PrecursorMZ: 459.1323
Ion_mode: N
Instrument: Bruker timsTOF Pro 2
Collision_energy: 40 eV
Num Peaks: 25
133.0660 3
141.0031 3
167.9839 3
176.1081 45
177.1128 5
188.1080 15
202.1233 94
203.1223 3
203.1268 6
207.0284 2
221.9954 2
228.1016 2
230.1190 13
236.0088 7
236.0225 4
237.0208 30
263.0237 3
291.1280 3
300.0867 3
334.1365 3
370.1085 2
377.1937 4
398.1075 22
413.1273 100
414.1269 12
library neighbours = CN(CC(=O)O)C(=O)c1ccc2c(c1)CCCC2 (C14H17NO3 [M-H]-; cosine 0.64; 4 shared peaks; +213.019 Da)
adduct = [M+HCOO]-
formula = C22H23ClN2O4
neutral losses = CH2O2 (formic acid from the adduct) to 413.1273
smiles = COc1ccc(N2C(=O)CC(N3CCC(c4ccc(O)cc4)CC3)C2=O)cc1Cl
